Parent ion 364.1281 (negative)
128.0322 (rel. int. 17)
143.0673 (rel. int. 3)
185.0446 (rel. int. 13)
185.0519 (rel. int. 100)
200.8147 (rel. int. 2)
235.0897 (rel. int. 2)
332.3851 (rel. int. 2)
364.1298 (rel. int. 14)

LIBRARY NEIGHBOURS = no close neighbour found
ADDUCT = [M-H]-
NEUTRAL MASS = 365.1351
FORMULA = C18H18F3N3O2
FRAGMENTS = 128.0322 C6H4F2N-
GROUPS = amide, tertiary amine, benzene ring, aryl fluoride
SMILES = CN(CC(=O)NCC(=O)Nc1ccc(F)c(F)c1)Cc1ccc(F)cc1
INSTRUMENT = Bruker timsTOF Pro 2
COLLISION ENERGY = 20 eV
CCS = 193.1
